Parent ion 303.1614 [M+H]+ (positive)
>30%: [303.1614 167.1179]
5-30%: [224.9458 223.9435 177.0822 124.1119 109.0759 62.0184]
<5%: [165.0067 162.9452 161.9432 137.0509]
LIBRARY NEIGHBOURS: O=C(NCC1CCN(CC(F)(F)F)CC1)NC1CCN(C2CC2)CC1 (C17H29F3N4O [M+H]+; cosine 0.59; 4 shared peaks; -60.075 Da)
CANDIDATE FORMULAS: C12H24F2O6 (+0.1 ppm), C16H19FN4O (-0.5 ppm), C16H27FS2 (+1.0 ppm), C13H20F2N4O2 (-4.3 ppm), C9H16F2N10 (+4.6 ppm); 13 CHNOPSFCl formulas within 5 ppm
FORMULA: C16H19FN4O
GROUPS: amide; tertiary amine; pyridine; pyrrolidine; imidazole; aryl fluoride
SMILES: CC1CN(C2CC2)CC1NC(=O)c1ncc2c(F)cccn12
INSTRUMENT: Orbitrap ID-X
COLLISION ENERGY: NCE 20
